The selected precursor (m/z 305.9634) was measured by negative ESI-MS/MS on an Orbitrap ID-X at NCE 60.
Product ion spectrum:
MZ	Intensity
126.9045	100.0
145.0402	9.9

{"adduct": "[M-H]-", "formula": "C9H10INO3", "groups": "carboxylic acid, phenol, primary amine, benzene ring", "name": "3-Iodo-L-tyrosine", "smiles": "c1(I)cc(CC(N)C(=O)O)ccc1O", "main_family": "Hominidae"}
